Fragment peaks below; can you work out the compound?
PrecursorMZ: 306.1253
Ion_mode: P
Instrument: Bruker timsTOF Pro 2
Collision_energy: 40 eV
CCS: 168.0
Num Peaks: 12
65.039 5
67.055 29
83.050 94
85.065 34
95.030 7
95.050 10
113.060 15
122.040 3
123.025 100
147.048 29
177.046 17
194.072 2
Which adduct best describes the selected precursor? [M+H]+. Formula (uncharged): C15H16FN3O3. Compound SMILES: CC1CC(C(=O)NCc2noc(-c3ccccc3F)n2)CO1.
